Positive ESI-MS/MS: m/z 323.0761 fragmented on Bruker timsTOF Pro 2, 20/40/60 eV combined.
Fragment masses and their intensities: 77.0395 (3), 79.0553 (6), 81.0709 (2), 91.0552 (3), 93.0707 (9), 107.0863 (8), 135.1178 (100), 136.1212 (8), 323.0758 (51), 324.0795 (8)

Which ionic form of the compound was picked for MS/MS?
[M+H]+
Formula:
C15H19BrN2O
Suggested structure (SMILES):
O=C(NC12CC3CC(CC(C3)C1)C2)c1cc(Br)c[nH]1
